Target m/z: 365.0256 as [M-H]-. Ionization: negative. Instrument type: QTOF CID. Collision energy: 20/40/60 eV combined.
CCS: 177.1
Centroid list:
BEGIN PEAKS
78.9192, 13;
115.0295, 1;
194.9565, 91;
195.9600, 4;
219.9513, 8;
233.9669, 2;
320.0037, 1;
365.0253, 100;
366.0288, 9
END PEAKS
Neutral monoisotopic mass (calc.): 366.0328. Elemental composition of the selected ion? C14H14BrN4O3-. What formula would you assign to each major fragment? 219.9513 C8H3BrN3-, 194.9565 C7H4BrN2-, 78.9192 Br-. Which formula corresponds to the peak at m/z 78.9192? Br-. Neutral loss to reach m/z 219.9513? C6H11NO3. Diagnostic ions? 78.9192 = bromide. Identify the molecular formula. C14H15BrN4O3. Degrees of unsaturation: 9. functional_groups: amide; pyridine; aryl bromide. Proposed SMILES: NC(=O)C1CCC(CNC(=O)c2c[nH]c3ncc(Br)cc23)O1.
